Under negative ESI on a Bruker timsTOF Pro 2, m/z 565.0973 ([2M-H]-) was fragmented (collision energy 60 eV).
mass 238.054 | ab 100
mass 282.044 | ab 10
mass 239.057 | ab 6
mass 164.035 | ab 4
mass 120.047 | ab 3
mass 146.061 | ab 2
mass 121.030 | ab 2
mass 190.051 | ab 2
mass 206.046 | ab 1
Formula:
C12H13NO5S
Q: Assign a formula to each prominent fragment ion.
282.044 C12H12NO5S-, 238.054 C11H12NO3S-, 164.035 C8H6NO3-
Count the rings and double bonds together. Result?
7
Output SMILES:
O=C(O)c1ccc(C(=O)NC2CCS(=O)(=O)C2)cc1
